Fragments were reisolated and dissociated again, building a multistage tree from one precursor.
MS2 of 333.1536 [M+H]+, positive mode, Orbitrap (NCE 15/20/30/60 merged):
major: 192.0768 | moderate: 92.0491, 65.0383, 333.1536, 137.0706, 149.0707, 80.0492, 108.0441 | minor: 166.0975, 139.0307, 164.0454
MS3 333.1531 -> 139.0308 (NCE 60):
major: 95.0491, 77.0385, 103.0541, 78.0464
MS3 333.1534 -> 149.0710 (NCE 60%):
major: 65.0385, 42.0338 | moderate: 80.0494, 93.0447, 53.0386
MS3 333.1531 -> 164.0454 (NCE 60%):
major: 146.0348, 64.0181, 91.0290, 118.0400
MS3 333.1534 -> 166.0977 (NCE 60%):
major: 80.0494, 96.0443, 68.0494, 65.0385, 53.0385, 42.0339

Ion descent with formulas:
C14H20F3N4O2+ -(C6H11F3N2O)-> C8H9N2O+
C14H20F3N4O2+ -(C7H14F3N)-> C7H6N3O2+
C14H20F3N4O2+ -(C6H8F3NO)-> C8H12N3O+
1. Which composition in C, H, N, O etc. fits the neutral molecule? C14H19F3N4O2
2. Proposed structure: CC(C)C(NC(=O)N1CCc2c(ncn(C)c2=O)C1)C(F)(F)F
